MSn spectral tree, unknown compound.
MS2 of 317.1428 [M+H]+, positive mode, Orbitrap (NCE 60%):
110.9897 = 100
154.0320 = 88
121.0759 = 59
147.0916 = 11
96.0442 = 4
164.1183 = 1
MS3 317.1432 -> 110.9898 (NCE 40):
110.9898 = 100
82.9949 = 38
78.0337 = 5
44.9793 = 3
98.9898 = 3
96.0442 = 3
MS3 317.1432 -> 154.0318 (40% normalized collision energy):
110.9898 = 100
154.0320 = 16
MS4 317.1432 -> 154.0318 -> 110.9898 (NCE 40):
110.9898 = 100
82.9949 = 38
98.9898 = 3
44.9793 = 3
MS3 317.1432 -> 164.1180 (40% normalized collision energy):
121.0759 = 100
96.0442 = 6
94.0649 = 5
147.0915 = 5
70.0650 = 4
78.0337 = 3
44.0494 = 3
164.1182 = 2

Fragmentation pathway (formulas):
C16H21N4OS+ -(C11H18N4)-> C5H3OS+
C16H21N4OS+ -(C9H13N3)-> C7H8NOS+ -(C2H5N)-> C5H3OS+
C16H21N4OS+ -(C7H7NOS)-> C9H14N3+
Identify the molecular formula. C16H20N4OS. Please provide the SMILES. O=C(NCCN1CCN(c2ccccn2)CC1)c1cccs1.
